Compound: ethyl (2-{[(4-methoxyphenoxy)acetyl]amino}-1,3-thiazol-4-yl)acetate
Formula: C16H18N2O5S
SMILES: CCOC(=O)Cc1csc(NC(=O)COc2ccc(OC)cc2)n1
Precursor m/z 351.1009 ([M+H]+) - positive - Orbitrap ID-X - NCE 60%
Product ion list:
{"peak_list": [[70.9948, 112], [79.0541, 49], [95.0489, 77], [98.0058, 45], [109.0646, 223], [111.0136, 87], [112.0088, 326], [113.0166, 696], [114.0244, 133], [125.0166, 999], [125.0594, 69], [126.0244, 71], [127.0324, 51], [135.0551, 57], [137.0596, 308], [138.9959, 168], [143.0272, 50], [158.0144, 185], [176.0706, 82], [186.0458, 393]]}
